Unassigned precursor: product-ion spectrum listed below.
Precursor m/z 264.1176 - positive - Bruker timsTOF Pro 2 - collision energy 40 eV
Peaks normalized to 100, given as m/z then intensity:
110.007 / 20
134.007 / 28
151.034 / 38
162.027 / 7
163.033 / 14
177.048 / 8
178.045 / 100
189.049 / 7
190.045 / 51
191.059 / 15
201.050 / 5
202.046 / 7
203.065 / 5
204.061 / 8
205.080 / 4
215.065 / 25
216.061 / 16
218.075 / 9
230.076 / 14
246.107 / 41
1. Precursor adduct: [M+H]+
2. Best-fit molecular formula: C13H17N3OS
3. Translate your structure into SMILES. CCC(C)(O)CNc1cc(-c2cccs2)ncn1
